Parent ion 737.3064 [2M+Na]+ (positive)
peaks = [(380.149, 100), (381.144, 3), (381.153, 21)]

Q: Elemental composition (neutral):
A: C18H20FN5O2
Q: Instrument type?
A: Bruker timsTOF Pro 2
Q: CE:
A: 20 eV
Q: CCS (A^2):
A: 268.1
